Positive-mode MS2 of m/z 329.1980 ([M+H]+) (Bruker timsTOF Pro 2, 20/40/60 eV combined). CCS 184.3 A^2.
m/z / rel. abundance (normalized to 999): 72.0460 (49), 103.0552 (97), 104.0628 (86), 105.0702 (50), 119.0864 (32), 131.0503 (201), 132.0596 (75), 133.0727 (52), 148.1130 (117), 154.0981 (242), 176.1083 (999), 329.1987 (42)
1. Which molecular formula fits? C18H24N4O2
2. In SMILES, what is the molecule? CC(NC1CC(O)C1n1cccn1)c1ccc(C(=O)N(C)C)cc1
